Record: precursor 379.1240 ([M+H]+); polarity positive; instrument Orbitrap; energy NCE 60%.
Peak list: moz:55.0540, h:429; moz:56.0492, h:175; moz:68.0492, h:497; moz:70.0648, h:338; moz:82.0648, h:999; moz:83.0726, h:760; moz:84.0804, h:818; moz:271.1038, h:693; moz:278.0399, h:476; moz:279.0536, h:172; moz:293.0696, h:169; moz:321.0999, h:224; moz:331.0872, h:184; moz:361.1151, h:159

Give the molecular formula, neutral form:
C17H16F6N2O
Give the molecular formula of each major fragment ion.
271.1038 C16H13F2N2+, 84.0804 C5H10N+, 83.0726 C5H9N+, 82.0648 C5H8N+, 68.0492 C4H6N+
Loss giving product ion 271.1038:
CH4F4O
Do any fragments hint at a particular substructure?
84.0804 = tetrahydropyridinium (piperidine type)
Can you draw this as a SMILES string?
OC(c1cc(C(F)(F)F)nc2c(C(F)(F)F)cccc12)C1CCCCN1
Assigned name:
mefloquine
